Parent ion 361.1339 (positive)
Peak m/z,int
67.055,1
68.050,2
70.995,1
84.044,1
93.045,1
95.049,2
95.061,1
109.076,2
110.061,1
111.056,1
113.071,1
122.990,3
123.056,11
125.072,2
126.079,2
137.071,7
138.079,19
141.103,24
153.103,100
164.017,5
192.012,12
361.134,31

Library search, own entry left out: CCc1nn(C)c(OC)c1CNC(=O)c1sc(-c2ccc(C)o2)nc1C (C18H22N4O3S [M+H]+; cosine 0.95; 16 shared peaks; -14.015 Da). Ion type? [M+H]+. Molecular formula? C17H20N4O3S. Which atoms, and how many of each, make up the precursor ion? C17H21N4O3S+. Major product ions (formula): 192.012 C9H6NO2S+, 153.103 C8H13N2O+, 141.103 C7H13N2O+, 138.079 C7H10N2O+, 123.056 C6H7N2O+. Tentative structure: CCc1nn(C)c(OC)c1CNC(=O)c1nc(-c2ccco2)sc1C. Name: N-[(3-ethyl-5-methoxy-1-methyl-1H-pyrazol-4-yl)methyl]-2-(furan-2-yl)-5-methyl-1,3-thiazole-4-carboxamide. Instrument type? Bruker timsTOF Pro 2. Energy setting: 20/40/60 eV combined. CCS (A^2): 190.9.
